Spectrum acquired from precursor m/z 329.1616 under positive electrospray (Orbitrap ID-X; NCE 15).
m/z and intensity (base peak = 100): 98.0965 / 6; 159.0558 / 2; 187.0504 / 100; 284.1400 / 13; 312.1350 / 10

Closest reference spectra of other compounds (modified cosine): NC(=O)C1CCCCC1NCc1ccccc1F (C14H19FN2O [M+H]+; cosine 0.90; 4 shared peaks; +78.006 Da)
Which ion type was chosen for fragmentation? [M+H]+
Possible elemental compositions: C10H26ClN6O2P (0.0 ppm), C16H28Cl2F2 (+2.2 ppm), C17H20N4O3 (+2.4 ppm), C15H22F2N4S (+3.0 ppm); 21 CHNOPSFCl formulas within 5 ppm
Suggest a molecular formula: C17H20N4O3
Write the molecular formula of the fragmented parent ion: C17H21N4O3+
Fragment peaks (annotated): 312.1350 C17H18N3O3+, 284.1400 C16H18N3O2+, 187.0504 C10H7N2O2+, 98.0965 C6H12N+
Annotated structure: n1(CC(=O)NC2(C(N)=O)CCCCC2)ncc2ccccc2c1=O
What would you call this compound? 1-[2-(1-oxo-1,2-dihydrophthalazin-2-yl)acetamido]cyclohexane-1-carboxamide
